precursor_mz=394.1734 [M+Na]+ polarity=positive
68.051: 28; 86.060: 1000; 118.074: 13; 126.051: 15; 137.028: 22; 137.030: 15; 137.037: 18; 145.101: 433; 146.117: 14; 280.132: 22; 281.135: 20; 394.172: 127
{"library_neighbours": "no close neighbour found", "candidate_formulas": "C20H25N3O4 (-0.9 ppm), C13H30N3O7P (+5.5 ppm), C16H35ClNO2PS (+7.3 ppm), C20H25F4NO (-8.2 ppm); 61 CHNOPSFCl formulas within 10 ppm", "formula": "C20H25N3O4", "smiles": "COCc1nc(C2COCCN2C(=O)Cc2ccc3c(c2)CCCC3)no1", "instrument": "Bruker timsTOF Pro 2", "collision_energy": "40 eV", "ccs": "184.6"}
